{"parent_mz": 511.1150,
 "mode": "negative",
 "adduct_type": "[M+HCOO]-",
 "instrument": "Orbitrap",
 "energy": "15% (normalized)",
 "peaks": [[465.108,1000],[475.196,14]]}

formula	C22H21F3N2O4S
smiles	Cc1c(C(=O)Nc2ccc(S(C)(=O)=O)cc2)cn(CCO)c1-c1ccccc1C(F)(F)F
name	Esaxerenone
